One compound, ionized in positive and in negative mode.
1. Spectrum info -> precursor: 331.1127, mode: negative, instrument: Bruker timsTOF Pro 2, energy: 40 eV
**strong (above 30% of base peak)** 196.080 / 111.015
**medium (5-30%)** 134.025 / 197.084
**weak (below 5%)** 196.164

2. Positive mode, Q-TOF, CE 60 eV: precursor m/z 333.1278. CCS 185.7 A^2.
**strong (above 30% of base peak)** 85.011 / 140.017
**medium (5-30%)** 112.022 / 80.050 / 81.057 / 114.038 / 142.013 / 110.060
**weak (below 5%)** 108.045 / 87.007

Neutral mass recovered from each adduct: 332.1200 from 331.1127 as [M-H]-, 332.1205 from 333.1278 as [M+H]+.
Empirical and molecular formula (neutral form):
C17H20N2O3S
For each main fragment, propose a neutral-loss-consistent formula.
from the [M+H]+ precursor, 140.017 C6H6NOS+; 114.038 C5H8NS+; 112.022 C5H6NS+; 81.057 C5H7N+; 80.050 C5H6N+
Annotation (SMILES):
Cc1cc(NC(=O)C(C)(C)C)sc1C(=O)Nc1ccccc1O
